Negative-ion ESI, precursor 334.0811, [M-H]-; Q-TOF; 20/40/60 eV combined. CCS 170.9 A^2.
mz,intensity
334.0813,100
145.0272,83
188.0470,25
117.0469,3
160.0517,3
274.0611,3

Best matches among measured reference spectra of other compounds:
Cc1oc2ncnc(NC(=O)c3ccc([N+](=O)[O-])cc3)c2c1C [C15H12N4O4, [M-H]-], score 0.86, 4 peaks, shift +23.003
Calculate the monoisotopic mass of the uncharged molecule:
335.0882
Which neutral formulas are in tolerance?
C16H12F3N3O2 (+0.6 ppm), C9H23FN3O3PS2 (-5.6 ppm), C11H21ClF2NO4P (+5.7 ppm); 81 CHNOPSFCl formulas within 10 ppm
Molecular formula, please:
C16H12F3N3O2
Can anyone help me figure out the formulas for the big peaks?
188.0470 C9H6N3O2-, 145.0272 C7H4F3-
Which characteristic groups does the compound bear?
amide; benzene ring; furan; pyrimidine; trifluoromethyl
Putative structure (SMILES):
Cc1oc2ncnc(NC(=O)c3ccccc3C(F)(F)F)c2c1C
